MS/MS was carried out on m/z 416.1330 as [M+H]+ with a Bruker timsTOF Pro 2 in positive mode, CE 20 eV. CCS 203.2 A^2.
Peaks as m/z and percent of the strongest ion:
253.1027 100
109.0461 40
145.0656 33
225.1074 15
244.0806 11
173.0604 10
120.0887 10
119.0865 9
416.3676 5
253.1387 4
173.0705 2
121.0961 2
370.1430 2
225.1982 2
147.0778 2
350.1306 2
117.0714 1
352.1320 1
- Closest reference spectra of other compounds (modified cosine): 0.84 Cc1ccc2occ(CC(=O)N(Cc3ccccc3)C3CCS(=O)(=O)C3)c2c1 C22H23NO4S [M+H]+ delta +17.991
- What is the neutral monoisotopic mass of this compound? 415.1254
- Composition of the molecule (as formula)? C22H22FNO4S
- Assigned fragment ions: 244.0806 C11H15FNO2S+, 109.0461 C7H6F+
- Which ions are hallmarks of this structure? 109.0461 = fluorobenzyl
- Does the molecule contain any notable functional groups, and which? amide; sulfone; benzene ring; furan; aryl fluoride
- Structure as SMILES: Cc1ccc2c(CC(=O)N(Cc3ccc(F)cc3)C3CCS(=O)(=O)C3)coc2c1
